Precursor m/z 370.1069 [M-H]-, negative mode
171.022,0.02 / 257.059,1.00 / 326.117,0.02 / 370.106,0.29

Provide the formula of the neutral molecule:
C17H22ClNO6
Formula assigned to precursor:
C17H21ClNO6-
Connectivity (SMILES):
CCCOc1c(Cl)cc(C(=O)N2CCOCC2C(=O)O)cc1OCC
Instrument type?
Bruker timsTOF Pro 2
Energy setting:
20 eV
Collision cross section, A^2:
188.3
